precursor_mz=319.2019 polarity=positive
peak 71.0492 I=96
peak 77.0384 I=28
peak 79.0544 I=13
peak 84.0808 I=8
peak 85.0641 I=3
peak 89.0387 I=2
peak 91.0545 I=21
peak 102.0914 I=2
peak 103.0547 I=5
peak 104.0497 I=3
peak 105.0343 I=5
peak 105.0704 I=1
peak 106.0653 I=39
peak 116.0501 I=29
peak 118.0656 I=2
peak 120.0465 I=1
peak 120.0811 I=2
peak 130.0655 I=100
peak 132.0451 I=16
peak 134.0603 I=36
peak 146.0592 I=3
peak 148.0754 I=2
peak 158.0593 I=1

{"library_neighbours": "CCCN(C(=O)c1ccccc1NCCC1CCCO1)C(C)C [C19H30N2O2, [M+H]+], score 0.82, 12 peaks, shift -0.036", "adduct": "[M+H]+", "formula": "C18H26N2O3", "fragments": "134.0603 C8H8NO+; 132.0451 C8H6NO+; 130.0655 C9H8N+; 116.0501 C8H6N+; 106.0653 C7H8N+; 91.0545 C7H7+; 77.0384 C6H5+; 71.0492 C4H7O+", "smiles": "O=C(c1ccccc1NCCC1CCCO1)N1CCCC1CO", "name": "[1-(2-{[2-(oxolan-2-yl)ethyl]amino}benzoyl)pyrrolidin-2-yl]methanol", "instrument": "Bruker timsTOF Pro 2", "collision_energy": "60 eV", "ccs": "178.1"}
